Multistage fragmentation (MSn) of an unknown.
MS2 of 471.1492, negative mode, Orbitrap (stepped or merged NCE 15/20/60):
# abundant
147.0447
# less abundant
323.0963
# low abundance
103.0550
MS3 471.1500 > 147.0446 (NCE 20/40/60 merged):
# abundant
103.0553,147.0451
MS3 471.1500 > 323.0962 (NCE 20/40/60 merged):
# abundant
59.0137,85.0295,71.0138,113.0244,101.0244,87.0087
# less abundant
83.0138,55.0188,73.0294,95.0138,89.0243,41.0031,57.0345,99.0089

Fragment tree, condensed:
C21H27O12- -(C12H20O10)-> C9H7O2-
C21H27O12- -(C9H8O2)-> C12H19O10-
ADDUCT: [M-H]-
FORMULA: C21H28O12
CLASS: Cinnamic acid esters
SMILES: O=C(C=Cc1ccccc1)OC1C(CO)OC(CO)(OC2OC(CO)C(O)C(O)C2O)C1O
